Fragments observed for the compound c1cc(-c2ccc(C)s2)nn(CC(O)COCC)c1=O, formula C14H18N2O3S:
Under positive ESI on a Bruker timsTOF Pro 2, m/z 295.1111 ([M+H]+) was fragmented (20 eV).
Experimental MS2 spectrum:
85.065 2
193.044 4
205.044 11
231.059 2
249.070 100
277.101 14
295.111 6
